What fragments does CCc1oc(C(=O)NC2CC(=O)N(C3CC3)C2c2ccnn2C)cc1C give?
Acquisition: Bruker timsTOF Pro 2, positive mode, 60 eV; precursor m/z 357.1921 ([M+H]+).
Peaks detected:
77.040 4 C6H5+
79.055 9 C6H7+
80.050 3 C5H6N+
81.071 13 C6H9+
92.050 2 C6H6N+
93.058 3 C6H7N+
94.042 2
94.066 5 C6H8N+
95.061 6 C5H7N2+
105.046 4 C6H5N2+
119.061 10 C7H7N2+
121.077 4 C7H9N2+
122.037 4
137.060 100 C8H9O2+
146.072 6 C8H8N3+
147.079 6
148.064 2 C8H8N2O+
148.087 2 C8H10N3+
176.119 2 C10H14N3+
CCS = 194.5
